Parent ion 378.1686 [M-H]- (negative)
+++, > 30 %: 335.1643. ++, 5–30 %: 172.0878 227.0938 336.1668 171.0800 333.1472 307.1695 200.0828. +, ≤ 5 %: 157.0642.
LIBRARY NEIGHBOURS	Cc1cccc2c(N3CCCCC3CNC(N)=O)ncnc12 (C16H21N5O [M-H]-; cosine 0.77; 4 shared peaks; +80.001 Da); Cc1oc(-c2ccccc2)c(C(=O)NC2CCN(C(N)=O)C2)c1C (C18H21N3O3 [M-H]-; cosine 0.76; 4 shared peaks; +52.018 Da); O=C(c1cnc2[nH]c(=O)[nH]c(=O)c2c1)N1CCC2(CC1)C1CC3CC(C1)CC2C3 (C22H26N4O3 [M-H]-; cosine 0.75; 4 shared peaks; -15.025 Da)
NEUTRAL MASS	379.1757
CANDIDATE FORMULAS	C19H21N7O2 (+0.5 ppm), C10H28Cl2FN9O (-5.0 ppm), C16H25N7O2S (-8.4 ppm); 73 CHNOPSFCl formulas within 10 ppm
FORMULA	C19H21N7O2
FRAGMENTS	335.1643 C18H19N6O-; 333.1472 C18H17N6O-; 307.1695 C17H19N6-; 227.0938 C12H11N4O-; 172.0878 C10H10N3-
SMILES	CCc1nc(-c2ccc(C(=O)N3CCc4c(cnn4C)C3C(N)=O)cc2)n[nH]1
INSTRUMENT	Bruker timsTOF Pro 2
COLLISION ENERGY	40 eV
CCS	203.5
